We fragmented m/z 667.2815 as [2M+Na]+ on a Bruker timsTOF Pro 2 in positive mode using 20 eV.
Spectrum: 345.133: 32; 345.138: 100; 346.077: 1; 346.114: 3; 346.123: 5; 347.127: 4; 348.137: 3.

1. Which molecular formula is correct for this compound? C15H22N4O2S
